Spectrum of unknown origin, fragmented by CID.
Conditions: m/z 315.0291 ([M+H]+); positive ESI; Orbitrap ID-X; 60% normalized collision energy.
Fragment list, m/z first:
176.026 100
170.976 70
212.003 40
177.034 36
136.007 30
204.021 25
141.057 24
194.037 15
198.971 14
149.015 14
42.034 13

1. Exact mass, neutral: 314.0225
2. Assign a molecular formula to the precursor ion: C13H13Cl2N2O3+
3. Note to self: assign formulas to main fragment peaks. 212.003 C10H8Cl2N+; 204.021 C11H7ClNO+; 176.026 C10H7ClN+
4. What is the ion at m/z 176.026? C10H7ClN+
5. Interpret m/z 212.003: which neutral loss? C3H5NO3
6. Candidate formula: C13H12Cl2N2O3
7. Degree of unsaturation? 8
8. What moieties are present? ester; methoxy; urea; benzene ring; aryl chloride
9. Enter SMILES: COC(=O)C1=C(C)NC(=O)NC1c1c(Cl)cccc1Cl
